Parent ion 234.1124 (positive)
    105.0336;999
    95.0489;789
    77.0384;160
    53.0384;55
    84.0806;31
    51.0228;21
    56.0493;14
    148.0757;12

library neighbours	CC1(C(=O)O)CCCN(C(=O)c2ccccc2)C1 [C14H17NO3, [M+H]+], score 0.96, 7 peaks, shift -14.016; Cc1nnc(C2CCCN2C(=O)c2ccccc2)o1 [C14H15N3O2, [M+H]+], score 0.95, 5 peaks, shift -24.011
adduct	[M+H]+
formula	C13H15NO3
fragments	105.0336 C7H5O+; 95.0489 C6H7O+; 84.0806 C5H10N+; 77.0384 C6H5+; 53.0384 C4H5+
diagnostic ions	105.0336 = benzoyl, 84.0806 = tetrahydropyridinium (piperidine type), 77.0384 = phenyl
smiles	O=C(O)C1CCCN(C(=O)c2ccccc2)C1
instrument	Orbitrap ID-X
collision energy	NCE 60%
